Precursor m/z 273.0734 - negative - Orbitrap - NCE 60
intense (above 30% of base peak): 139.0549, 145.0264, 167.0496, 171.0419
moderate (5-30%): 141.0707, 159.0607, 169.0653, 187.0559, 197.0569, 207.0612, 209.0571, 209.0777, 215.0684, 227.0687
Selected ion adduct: [M-H]-
Neutral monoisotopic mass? 274.0817
Best-fit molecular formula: C13H13F3O3
Which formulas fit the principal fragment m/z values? 227.0687 C12H10F3O-; 215.0684 C11H10F3O-; 209.0571 C12H8F3-; 171.0419 C9H6F3-; 169.0653 C12H9O-; 167.0496 C12H7O-; 145.0264 C7H4F3-; 139.0549 C11H7-
What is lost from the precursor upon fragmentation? CH2O2 (formic acid (or H2O + CO)) to 227.0687
Candidate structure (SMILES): c1ccc(C2(C(=O)O)CCOCC2)cc1C(F)(F)F
